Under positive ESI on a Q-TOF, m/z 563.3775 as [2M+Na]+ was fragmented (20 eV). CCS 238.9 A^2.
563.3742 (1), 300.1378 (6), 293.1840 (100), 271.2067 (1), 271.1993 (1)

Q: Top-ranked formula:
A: C14H26N2O3
Q: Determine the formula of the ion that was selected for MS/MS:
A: C28H52N4NaO6+
